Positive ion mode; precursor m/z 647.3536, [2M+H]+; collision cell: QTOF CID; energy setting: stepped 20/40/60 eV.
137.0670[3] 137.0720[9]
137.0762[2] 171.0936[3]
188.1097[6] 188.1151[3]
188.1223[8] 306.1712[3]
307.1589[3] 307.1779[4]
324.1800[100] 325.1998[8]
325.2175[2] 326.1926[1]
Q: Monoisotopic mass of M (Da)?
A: 323.1746
Q: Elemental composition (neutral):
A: C18H21N5O
Q: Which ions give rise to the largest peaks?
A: 324.1800 C18H22N5O+; 306.1712 C18H20N5+; 171.0936 C11H11N2+; 137.0720 C7H9N2O+
Q: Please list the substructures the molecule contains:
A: amide, benzene ring, pyrazole
Q: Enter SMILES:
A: CCCc1cc(C(=O)Nc2c(C)nn(-c3ccccc3)c2C)[nH]n1
